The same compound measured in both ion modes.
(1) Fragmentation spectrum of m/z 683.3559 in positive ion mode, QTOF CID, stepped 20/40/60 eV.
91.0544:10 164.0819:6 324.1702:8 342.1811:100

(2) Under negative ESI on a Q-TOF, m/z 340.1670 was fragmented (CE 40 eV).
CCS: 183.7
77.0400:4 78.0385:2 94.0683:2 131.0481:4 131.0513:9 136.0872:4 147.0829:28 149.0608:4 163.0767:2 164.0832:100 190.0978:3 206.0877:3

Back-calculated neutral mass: 341.1743 from 683.3559 as [2M+H]+, 341.1743 from 340.1670 as [M-H]-.
1. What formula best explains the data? C19H23N3O3
2. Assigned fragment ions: from the [M-H]- precursor, 164.0832 C8H10N3O-, 147.0829 C10H11O-, 136.0872 C7H10N3-, 131.0513 C9H7O-, 77.0400 C6H5-
3. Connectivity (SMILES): Cn1nc2c(cc1=O)CN(C(=O)C(C)(O)CCc1ccccc1)CC2
